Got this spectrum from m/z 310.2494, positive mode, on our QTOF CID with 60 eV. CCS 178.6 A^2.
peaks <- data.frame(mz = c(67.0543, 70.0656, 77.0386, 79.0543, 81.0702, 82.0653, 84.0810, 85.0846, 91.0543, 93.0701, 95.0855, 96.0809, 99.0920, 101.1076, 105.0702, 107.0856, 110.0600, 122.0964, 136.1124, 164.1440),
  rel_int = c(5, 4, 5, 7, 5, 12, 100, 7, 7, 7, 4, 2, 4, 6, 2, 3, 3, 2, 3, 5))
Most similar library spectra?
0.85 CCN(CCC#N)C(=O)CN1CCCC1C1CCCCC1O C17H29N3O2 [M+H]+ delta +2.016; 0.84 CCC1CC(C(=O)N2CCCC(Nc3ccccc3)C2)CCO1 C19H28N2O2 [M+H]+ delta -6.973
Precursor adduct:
[M+H]+
Which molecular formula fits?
C17H31N3O2
RDB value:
4
List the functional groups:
amide, alcohol, tertiary amine, piperazine, pyrrolidine
Deduced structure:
CN1CCN(C(=O)CN2CCCC2C2CCCCC2O)CC1
